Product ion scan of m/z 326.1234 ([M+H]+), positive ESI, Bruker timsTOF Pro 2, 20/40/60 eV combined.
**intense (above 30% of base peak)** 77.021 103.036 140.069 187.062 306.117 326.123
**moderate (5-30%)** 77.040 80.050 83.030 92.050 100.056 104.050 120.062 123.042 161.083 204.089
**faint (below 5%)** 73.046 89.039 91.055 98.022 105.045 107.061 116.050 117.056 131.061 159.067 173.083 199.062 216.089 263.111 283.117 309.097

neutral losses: FH (hydrogen fluoride) to 306.117
formula: C14H14F3N5O
smiles: O=C(NCC1CC1C(F)(F)F)Nc1cnn(-c2ccccc2)n1
